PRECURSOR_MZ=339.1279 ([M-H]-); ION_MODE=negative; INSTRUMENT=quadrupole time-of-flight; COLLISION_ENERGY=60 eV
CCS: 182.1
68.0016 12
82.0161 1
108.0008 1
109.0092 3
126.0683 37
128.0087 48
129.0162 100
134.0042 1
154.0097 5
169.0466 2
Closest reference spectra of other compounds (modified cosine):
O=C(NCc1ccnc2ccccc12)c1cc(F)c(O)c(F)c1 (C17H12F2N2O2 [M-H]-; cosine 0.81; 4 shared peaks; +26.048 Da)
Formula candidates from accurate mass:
C15H18F2N4O3 (+1.4 ppm), C18H26ClO2P (-2.1 ppm), C15H18F6N2 (-6.6 ppm), C11H14F2N10O (+9.3 ppm), C13H26ClN2O4P (+9.7 ppm); 58 CHNOPSFCl formulas within 10 ppm
So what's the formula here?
C15H18F2N4O3
Major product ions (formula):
129.0162 C6H3F2O-, 109.0092 C6H2FO-, 68.0016 C2N2O-
Proper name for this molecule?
N-(2-{5-[(dimethylamino)methyl]-1,2,4-oxadiazol-3-yl}propan-2-yl)-3,5-difluoro-4-hydroxybenzamide
Candidate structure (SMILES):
CN(C)Cc1nc(C(C)(C)NC(=O)c2cc(F)c(O)c(F)c2)no1
